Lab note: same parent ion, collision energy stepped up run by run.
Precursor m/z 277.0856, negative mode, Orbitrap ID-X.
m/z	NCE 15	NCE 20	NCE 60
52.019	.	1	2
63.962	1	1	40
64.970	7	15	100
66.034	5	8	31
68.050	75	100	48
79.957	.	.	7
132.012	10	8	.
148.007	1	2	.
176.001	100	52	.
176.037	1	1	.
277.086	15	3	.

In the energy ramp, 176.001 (C5H6NO4S-) starts as the base peak and 64.970 (HO2S-) ends as it.
{"adduct": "[M-H]-", "fragments": "176.001 C5H6NO4S-; 132.012 C4H6NO2S-; 68.050 C4H6N-; 66.034 C4H4N-; 64.970 HO2S-; 63.962 O2S-", "formula": "C10H18N2O5S", "smiles": "C=CCC(NS(=O)(=O)N1CCOC(C)C1)C(=O)O"}
